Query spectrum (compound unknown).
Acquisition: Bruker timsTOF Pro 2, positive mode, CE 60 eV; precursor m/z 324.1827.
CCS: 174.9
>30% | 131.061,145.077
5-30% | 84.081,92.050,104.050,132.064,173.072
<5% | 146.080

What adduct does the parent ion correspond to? [M+H]+. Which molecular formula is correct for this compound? C18H21N5O. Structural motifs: amide; benzene ring; piperidine; imidazole; pyrazole. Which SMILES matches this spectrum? O=C(CCc1nc2ccccc2[nH]1)N1CCCC(n2cccn2)C1.
